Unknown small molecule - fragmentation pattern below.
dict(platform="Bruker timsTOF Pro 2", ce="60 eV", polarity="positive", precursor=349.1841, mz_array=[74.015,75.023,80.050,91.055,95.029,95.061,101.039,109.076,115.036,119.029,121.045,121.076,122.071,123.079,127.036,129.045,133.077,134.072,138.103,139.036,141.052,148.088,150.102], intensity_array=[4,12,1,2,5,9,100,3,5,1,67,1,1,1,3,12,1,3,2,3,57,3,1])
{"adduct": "[M+H]+", "formula": "C18H22F2N4O", "smiles": "CN1C(=O)CCC(NCCc2ccc(F)cc2F)C1c1ccnn1C"}
